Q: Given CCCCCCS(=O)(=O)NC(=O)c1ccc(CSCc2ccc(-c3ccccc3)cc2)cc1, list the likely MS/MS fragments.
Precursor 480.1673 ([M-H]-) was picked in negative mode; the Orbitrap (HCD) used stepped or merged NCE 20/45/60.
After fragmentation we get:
41.9982 / 2.8 [CNO-]; 63.9620 / 3.9 [O2S-]; 132.0451 / 6.5 [C8H6NO-]; 133.0529 / 5.5 [C8H7NO-]; 163.0092 / 3.5 [C8H5NOS-]; 164.0173 / 5.7 [C8H6NOS-]; 199.0581 / 9.4 [C13H11S-]; 268.1002 / 2.1 [C13H18NO3S-]; 281.1080 / 42.7 [C14H19NO3S-]; 312.0721 / 35.1 [C14H18NO3S2-]; 313.0817 / 7.2 [C14H19NO3S2-]; 480.1651 / 100.0 [C27H30NO3S2-]
